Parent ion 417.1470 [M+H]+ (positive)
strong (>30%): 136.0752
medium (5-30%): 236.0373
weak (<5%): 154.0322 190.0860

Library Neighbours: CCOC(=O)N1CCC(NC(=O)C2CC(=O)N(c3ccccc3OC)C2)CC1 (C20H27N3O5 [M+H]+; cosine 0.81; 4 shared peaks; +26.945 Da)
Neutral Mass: 416.1406
Formula: C21H24N2O5S
Precursor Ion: C21H25N2O5S+
Groups: ester; amide; lactam; methoxy; benzene ring; thiophene
Smiles: CCOC(=O)c1cc(CC)sc1NC(=O)C1CC(=O)N(c2ccc(OC)cc2)C1
Instrument: Orbitrap ID-X
Collision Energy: NCE 30%
